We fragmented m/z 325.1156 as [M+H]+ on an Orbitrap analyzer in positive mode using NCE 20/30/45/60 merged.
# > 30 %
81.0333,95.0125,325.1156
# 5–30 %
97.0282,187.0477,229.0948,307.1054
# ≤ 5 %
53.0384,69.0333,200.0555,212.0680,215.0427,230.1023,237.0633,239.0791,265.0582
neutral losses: H2O (water) to 307.1054
formula: C16H15F3N2O2
smiles: FC(F)(F)c1ccc(N2CCCC2)c(NC(=O)c2ccco2)c1
name: N-[2-(1-pyrrolidinyl)-5-(trifluoromethyl)phenyl]-2-furamide
